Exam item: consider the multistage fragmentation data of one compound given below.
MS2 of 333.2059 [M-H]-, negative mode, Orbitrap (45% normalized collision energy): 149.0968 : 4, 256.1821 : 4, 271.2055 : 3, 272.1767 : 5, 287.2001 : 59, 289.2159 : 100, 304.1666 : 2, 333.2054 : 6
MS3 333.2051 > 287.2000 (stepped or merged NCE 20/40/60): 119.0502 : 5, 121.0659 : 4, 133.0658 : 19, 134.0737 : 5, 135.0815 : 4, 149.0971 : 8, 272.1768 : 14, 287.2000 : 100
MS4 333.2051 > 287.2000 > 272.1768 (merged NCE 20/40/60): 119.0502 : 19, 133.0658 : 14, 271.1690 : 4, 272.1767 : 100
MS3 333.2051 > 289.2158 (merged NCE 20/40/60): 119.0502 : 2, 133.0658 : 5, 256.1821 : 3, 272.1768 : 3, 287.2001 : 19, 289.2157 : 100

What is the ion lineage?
C20H29O4- -(CH2O2)-> C19H27O2- -(CH3)-> C18H24O2-
C20H29O4- -(CO2)-> C19H29O2-
{"formula": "C20H30O4", "class": "Naphthofurans", "smiles": "CC1C2=CC(=O)OC2(O)CC2C1CCC1C(C)(C)CCC(O)C21C"}
